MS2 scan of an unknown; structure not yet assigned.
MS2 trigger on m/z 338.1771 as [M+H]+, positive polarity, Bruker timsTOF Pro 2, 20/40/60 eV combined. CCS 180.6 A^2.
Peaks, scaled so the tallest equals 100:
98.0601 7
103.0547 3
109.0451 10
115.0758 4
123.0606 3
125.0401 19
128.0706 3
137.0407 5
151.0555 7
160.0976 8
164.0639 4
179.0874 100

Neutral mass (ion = [M+H]+): 338.1771 - 1.0073 = 337.1698 Da.
With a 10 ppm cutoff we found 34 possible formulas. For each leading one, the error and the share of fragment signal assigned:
C12H28N5O2PS -0.9 ppm, 76%
C19H20FN5 -1.3 ppm, 73%
C18H24FNO4 +2.6 ppm, 100%
C16H21F2N5O -4.7 ppm, 93%
C21H23NO3 +6.0 ppm, 79%
Fragment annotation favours C18H24FNO4, with a +2.6 ppm error and RDBE of 7.
Product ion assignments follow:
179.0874 C11H12FO+, loss of C7H13NO3
160.0976 C7H14NO3+, loss of C11H11FO
151.0555 C9H8FO+, loss of C9H17NO3
137.0407 C8H6FO+, loss of C10H19NO3
125.0401 C7H6FO+, loss of C11H19NO3
109.0451 C7H6F+, loss of C11H19NO4; fluorobenzyl
98.0601 C5H8NO+, loss of C13H17FO3
Here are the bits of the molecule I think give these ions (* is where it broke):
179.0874 *C1CC(C)(C)Oc2cc(F)ccc21
160.0976 *NC(=O)C1(OC)CCOCC1
151.0555 *c1ccc(F)cc1OC(*)(C)C
Everything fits COC1(C(=O)NC2CC(C)(C)Oc3cc(F)ccc32)CCOCC1, a C18H24FNO4 molecule.
Other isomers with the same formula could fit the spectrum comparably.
